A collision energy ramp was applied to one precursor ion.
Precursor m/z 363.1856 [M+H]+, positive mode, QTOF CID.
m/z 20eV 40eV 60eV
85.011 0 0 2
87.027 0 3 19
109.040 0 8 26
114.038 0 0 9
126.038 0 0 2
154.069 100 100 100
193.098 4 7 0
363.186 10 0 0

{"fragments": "154.069 C8H12NS+, 109.040 C5H5N2O+", "formula": "C18H26N4O2S", "smiles": "Cc1nc(C(C)(C)NC(=O)c2cnn(C3CCOCC3)c2C)sc1C"}
